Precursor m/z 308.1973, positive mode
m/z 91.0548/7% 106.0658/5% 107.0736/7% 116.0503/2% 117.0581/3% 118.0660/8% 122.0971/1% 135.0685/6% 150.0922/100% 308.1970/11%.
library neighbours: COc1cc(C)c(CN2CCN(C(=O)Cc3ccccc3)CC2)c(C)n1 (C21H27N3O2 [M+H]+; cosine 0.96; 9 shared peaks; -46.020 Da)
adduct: [M+H]+
neutral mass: 307.1896
candidate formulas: C16H25N3O3 (+1.4 ppm), C14H27F2N3S (+2.1 ppm), C14H30NO4P (-4.0 ppm), C11H26ClN7O (+4.2 ppm); 14 CHNOPSFCl formulas within 10 ppm
formula: C16H25N3O3
name: 4-[(6-methoxy-2,4-dimethylpyridin-3-yl)methyl]-1-(2-methoxyethyl)piperazin-2-one
smiles: COCCN1CCN(Cc2c(C)cc(OC)nc2C)CC1=O
instrument: Bruker timsTOF Pro 2
collision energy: 20/40/60 eV combined
ccs: 173.6
